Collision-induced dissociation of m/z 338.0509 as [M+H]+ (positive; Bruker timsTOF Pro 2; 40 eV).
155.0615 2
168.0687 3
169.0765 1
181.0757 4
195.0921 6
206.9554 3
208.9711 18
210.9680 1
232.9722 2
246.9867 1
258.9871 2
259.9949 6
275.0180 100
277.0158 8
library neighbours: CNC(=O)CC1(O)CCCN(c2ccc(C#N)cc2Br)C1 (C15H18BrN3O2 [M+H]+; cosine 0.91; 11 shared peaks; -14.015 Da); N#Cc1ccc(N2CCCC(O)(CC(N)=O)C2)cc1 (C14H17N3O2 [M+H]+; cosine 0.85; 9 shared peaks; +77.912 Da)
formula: C14H16BrN3O2
smiles: N#Cc1ccc(N2CCCC(O)(CC(N)=O)C2)c(Br)c1
